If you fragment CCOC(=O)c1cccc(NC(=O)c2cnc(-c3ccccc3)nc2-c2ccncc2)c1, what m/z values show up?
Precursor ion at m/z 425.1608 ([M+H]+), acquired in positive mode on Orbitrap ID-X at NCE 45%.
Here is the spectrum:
205.076 61
247.086 56
260.082 779 C16H10N3O+
323.129 54 C21H15N4+
324.113 198
351.124 131 C22H15N4O+
379.119 328 C23H15N4O2+
397.129 999 C23H17N4O3+
